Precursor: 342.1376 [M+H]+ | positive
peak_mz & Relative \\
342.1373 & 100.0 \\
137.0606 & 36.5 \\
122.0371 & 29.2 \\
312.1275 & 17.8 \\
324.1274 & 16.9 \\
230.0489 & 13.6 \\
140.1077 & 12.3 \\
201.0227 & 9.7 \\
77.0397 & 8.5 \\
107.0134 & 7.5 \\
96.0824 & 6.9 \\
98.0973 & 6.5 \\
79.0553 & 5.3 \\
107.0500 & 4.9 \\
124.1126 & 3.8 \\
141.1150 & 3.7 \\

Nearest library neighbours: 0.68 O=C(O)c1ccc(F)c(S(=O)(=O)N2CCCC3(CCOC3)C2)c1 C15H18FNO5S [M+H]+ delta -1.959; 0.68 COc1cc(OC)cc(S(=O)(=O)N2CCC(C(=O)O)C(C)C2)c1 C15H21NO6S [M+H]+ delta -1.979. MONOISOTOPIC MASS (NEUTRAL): 341.1297. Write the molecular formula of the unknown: C16H23NO5S. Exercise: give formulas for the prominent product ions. 312.1275 C15H22NO4S+, 137.0606 C8H9O2+, 122.0371 C7H6O2+. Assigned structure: COc1cc(OC)cc(S(=O)(=O)N2CCCC3(CCOC3)C2)c1. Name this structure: 7-(3,5-dimethoxybenzenesulfonyl)-2-oxa-7-azaspiro[4.5]decane. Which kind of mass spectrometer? Bruker timsTOF Pro 2. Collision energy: stepped 20/40/60 eV. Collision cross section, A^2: 175.7.
